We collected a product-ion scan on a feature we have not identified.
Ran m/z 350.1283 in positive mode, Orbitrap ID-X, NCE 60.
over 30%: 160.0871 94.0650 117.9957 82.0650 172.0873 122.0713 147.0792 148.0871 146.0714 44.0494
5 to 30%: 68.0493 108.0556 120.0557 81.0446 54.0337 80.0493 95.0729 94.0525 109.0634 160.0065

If [M+H]+ is correct, the neutral compound is 350.1283 - 1.0073 = 349.1210 Da.
Entry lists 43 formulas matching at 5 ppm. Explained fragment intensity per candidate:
C15H19N5O3S +0.5 ppm, 100%
C12H20FN5O4S -2.8 ppm, 94%
C13H24N3O4PS -4.3 ppm, 94%
Given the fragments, C15H19N5O3S is the most plausible formula (+0.5 ppm; RDBE 9).
Main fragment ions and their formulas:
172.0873 C10H10N3+, loss of C5H10N2O3S
160.0871 C9H10N3+, loss of C6H10N2O3S
117.9957 C3H4NO2S+, loss of C12H16N4O
94.0650 C6H8N+, loss of C9H12N4O3S
82.0650 C5H8N+, loss of C10H12N4O3S
Fragment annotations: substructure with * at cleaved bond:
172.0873 *CC1CN(c2cnccn2)CC1C*
Result: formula C15H19N5O3S, SMILES Cc1noc(C)c1S(=O)(=O)N1CC2CN(c3cnccn3)CC2C1
